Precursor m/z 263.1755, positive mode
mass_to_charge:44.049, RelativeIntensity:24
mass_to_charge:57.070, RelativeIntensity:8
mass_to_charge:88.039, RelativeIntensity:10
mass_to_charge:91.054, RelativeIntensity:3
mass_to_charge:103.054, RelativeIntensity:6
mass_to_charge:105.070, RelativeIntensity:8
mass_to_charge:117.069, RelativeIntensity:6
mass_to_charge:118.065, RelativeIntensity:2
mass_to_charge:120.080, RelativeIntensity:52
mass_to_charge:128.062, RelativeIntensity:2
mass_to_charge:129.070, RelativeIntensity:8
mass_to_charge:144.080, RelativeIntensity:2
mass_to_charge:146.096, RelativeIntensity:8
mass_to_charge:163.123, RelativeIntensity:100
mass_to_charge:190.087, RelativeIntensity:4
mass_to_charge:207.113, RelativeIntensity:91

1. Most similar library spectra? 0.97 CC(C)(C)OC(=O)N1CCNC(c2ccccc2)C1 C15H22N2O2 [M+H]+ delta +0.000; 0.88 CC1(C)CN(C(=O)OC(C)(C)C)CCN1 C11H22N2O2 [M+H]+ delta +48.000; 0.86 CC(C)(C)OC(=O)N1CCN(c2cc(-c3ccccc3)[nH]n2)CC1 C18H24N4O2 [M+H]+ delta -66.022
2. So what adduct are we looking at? [M+H]+
3. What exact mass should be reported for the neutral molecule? 262.1681
4. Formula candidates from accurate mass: C15H22N2O2 (+0.4 ppm), C8H22N8S (-2.3 ppm), C10H23ClN6 (+3.6 ppm), C12H23FN2O3 (-4.0 ppm)
5. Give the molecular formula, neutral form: C15H22N2O2
6. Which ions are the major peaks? 207.113 C11H15N2O2+; 163.123 C10H15N2+; 129.070 C10H9+; 120.080 C8H10N+; 105.070 C8H9+; 88.039 C3H6NO2+; 57.070 C4H9+; 44.049 C2H6N+
7. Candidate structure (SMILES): CC(C)(C)OC(=O)N1CCNCC1c1ccccc1
8. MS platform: Orbitrap ID-X
9. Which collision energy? merged NCE 15/20/60
